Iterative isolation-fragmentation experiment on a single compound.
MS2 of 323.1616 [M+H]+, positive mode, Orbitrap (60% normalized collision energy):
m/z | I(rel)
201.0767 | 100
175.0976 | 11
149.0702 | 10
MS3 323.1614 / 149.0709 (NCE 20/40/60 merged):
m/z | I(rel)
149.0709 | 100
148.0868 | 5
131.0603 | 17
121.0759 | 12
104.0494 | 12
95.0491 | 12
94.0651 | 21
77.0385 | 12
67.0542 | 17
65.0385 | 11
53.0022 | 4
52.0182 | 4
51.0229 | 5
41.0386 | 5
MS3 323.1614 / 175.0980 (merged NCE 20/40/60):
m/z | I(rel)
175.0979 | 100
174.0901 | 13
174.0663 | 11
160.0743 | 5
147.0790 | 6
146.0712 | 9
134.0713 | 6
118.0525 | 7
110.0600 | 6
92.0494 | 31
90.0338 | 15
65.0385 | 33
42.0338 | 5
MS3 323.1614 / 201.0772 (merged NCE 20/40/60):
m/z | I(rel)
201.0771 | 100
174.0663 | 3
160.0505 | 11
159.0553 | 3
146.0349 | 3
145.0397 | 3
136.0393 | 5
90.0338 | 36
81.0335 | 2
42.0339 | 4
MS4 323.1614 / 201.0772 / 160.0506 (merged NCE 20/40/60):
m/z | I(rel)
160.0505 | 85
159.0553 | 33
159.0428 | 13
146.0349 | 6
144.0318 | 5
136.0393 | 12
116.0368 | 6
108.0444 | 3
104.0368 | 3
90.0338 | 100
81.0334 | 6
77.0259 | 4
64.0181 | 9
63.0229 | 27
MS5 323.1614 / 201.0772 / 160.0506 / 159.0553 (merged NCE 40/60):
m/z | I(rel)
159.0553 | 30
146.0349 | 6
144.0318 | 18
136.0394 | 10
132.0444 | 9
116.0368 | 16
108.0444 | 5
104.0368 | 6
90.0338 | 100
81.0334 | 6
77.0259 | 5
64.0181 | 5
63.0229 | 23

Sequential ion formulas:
C17H19N6O+, minus C9H10N4 gives C8H9N2O+
C17H19N6O+, minus C8H8N2O gives C9H11N4+
C17H19N6O+, minus C7H10N2 gives C10H9N4O+, minus C2H3N gives C8H6N3O+
Elemental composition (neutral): C17H18N6O. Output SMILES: CC(C)c1ncncc1C(=O)Nc1cccc(-c2nncn2C)c1.
